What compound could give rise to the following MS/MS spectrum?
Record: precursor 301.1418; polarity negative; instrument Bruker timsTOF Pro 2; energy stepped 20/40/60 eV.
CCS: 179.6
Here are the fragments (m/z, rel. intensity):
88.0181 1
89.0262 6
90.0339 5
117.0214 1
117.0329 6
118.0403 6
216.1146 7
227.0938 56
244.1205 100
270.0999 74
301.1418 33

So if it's [M-H]-, the molecule itself is 301.1418 + 1.0073 = 302.1491 Da.
formula_candidates=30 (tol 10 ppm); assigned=C14H18N6O2; error=-0.2 ppm; rdbe=9
Explained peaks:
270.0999 C13H12N5O2-, loss of methylamine (CH5N)
244.1205 C12H14N5O-, loss of C2H3NO
227.0938 C12H11N4O-, loss of C2H6N2O
118.0403 C6H4N3-, loss of C8H13N3O2
90.0339 C6H4N-, loss of C8H13N5O2
Parts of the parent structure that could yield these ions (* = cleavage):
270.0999 *C(=O)NC1CCN(C(=O)c2cccc3nn[nH]c23)CC1
244.1205 *NC1CCN(C(=O)c2cccc3nn[nH]c23)CC1
227.0938 *C1CCN(C(=O)c2cccc3nn[nH]c23)CC1
118.0403 *c1cccc2nn[nH]c12
Spectrum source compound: CNC(=O)NC1CCN(C(=O)c2cccc3nn[nH]c23)CC1, C14H18N6O2.
